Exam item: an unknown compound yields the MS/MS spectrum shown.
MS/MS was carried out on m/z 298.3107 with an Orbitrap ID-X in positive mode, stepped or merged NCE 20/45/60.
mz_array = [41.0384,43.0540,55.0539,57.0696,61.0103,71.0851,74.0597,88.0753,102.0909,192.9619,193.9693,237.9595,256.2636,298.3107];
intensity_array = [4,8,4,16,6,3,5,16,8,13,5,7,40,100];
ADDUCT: [M+H]+
PRECURSOR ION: C19H40NO+
FRAGMENTS: 256.2636 C16H34NO+, 102.0909 C5H12NO+, 88.0753 C4H10NO+, 74.0597 C3H8NO+, 57.0696 C4H9+, 55.0539 C4H7+, 43.0540 C3H7+, 41.0384 C3H5+
NEUTRAL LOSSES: C3H6 (propene) to 256.2636
DIAGNOSTIC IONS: 57.0696 = butyl cation
FORMULA: C19H39NO
RDBE: 1
SMILES: CCCCCCCCCCCCCCCC(=O)NC(C)C
NAME: Palmitoylisopropylamide
